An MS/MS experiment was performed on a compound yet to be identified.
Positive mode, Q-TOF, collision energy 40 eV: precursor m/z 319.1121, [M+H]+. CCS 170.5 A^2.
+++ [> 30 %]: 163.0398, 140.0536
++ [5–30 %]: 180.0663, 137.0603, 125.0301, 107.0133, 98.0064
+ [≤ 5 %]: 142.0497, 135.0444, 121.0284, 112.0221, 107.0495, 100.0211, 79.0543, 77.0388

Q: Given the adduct [M+H]+, what is the neutral mass? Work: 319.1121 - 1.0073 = 318.1048 Da.
Of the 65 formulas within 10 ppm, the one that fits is C16H18N2O3S (+3.2 ppm, RDBE 9).
Fragment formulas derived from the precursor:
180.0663 C9H10NO3+, loss of C7H9NS
163.0398 C9H7O3+, loss of C7H12N2S
140.0536 C7H10NS+, loss of C9H9NO3
137.0603 C8H9O2+, loss of C8H10N2OS
135.0444 C8H7O2+, loss of C8H12N2OS
125.0301 C6H7NS+, loss of C10H12NO3
107.0133 C6H3O2+, loss of C10H16N2OS
Rough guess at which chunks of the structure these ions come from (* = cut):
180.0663 *NC(=O)c1cccc2c1OCCO2
163.0398 *C(=O)c1cccc2c1OCCO2
140.0536 *C(C)(CC)c1nccs1
137.0603 *c1cccc2c1OCCO2
Structure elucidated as c12cccc(C(=O)NC(C)(CC)c3nccs3)c1OCCO2; its formula is C16H18N2O3S.
